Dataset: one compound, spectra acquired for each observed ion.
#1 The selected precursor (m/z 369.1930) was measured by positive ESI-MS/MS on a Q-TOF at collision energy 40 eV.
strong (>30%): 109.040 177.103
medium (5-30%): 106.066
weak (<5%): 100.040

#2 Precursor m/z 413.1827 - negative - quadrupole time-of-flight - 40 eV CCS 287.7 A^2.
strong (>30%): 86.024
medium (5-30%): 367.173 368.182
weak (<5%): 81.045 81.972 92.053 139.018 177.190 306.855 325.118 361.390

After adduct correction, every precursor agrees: 368.1857 from 369.1930 as [M+H]+; 368.1845 from 413.1827 as [M+HCOO]-.
- Anyone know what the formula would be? C20H24N4O3
- What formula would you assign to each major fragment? from the [M+H]+ precursor, 177.103 C10H13N2O+; 109.040 C5H5N2O+; 106.066 C7H8N+; 100.040 C4H6NO2+
- What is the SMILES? Cc1c(C(=O)Nc2ccc(CN3CCOC3=O)cc2)cnn1C1CCCC1
